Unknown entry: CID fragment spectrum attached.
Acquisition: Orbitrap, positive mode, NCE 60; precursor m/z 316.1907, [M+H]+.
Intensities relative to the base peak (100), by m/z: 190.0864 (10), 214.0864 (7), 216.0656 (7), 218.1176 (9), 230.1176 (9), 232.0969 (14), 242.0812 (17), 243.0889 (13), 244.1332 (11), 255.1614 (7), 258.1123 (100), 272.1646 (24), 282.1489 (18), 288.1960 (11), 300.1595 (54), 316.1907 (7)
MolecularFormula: C19H25NO3
Structure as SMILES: COc1cc2c(cc1OC)C1=CC(=O)C(CC(C)C)CN1CC2
